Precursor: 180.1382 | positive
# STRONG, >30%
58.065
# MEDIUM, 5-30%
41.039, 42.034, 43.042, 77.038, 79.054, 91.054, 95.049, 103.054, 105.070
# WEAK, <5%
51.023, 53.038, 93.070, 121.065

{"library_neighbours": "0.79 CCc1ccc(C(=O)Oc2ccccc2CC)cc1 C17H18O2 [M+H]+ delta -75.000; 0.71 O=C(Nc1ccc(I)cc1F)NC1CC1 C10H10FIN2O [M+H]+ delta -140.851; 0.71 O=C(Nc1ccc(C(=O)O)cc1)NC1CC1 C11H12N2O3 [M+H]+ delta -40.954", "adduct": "[M+H]+", "candidate_formulas": "C11H17NO (-0.5 ppm)", "formula": "C11H17NO", "fragments": "105.070 C8H9+, 79.054 C6H7+, 58.065 C3H8N+, 43.042 C2H5N+, 41.039 C3H5+", "diagnostic_ions": "77.038 = phenyl", "class": "Benzenoids > Phenol ethers", "smiles": "Cc1cccc(C)c1OCC(C)N", "name": "Mexiletine", "instrument": "Orbitrap ID-X", "collision_energy": "NCE 60%"}
